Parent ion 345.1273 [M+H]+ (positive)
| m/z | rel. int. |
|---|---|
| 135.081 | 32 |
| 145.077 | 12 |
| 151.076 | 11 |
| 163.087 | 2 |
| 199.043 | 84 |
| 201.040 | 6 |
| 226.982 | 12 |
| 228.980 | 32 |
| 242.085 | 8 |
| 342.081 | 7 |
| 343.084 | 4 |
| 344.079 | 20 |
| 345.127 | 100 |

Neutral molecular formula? C18H20N2O3S. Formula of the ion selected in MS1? C18H21N2O3S+. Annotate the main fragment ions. 199.043 C9H11O3S+, 145.077 C9H9N2+, 135.081 C9H11O+. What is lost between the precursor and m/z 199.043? C9H10N2. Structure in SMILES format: COc1cc(C)c(S(=O)(=O)N2CCN=C2c2ccccc2)cc1C. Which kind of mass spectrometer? Bruker timsTOF Pro 2. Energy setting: 20 eV. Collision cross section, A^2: 175.0.
